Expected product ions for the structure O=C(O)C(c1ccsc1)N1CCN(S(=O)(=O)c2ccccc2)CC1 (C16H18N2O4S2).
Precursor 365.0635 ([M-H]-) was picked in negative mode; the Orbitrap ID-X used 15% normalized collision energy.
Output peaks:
high, 30-100%: 141.0011 / 321.0738 | mid, 5-30%: 64.9697 / 365.0637 | low, 0-5%: 293.0421
